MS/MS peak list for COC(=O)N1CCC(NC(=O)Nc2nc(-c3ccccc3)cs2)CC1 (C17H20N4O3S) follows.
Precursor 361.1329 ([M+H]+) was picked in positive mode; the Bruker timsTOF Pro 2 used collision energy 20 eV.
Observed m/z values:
TALL: 203.0285 [C10H7N2OS+]	159.1144 [C7H15N2O2+]
MEDIUM: 205.0243	142.0873 [C7H12NO2+]
SHORT: 177.0483 [C9H9N2S+]
